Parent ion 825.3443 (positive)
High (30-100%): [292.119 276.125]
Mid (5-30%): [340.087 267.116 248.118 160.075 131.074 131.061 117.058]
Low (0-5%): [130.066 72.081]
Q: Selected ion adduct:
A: [2M+H]+
Q: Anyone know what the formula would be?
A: C20H24N6O2S
Q: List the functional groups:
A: aniline nitrogen, sulfonamide, benzene ring
Q: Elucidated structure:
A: CCN(CC)S(=O)(=O)c1ccc2c(c1)CCN2Cc1nnnn1-c1ccccc1
Q: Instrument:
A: Bruker timsTOF Pro 2
Q: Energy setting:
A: 60 eV
Q: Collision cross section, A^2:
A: 277.7
